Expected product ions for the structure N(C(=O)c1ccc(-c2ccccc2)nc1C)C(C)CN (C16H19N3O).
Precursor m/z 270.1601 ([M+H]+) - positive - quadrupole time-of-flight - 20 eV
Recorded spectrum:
109.1017 (120), 119.0607 (34, C7H7N2+), 131.0607 (35, C8H7N2+), 145.0401 (999), 162.0669 (413), 174.0668 (119, C9H8N3O+), 270.1613 (506, C16H20N3O+)
